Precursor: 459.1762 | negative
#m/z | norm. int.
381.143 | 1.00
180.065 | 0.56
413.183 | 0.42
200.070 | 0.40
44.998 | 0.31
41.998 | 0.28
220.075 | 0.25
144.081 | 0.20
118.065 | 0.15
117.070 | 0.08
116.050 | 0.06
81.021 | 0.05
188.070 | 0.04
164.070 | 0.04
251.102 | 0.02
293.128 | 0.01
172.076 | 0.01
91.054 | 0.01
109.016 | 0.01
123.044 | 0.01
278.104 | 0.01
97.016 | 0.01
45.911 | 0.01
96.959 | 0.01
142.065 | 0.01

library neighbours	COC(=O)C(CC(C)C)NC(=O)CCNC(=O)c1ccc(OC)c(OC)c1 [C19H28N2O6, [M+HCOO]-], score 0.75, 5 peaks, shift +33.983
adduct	[M+HCOO]-
formula	C22H26N2O6
diagnostic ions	41.998 = cyanate
smiles	COC(=O)C(Cc1ccccc1)NC(=O)CCNC(=O)c1ccc(OC)c(OC)c1
instrument	Orbitrap ID-X
collision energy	merged NCE 15/20/60
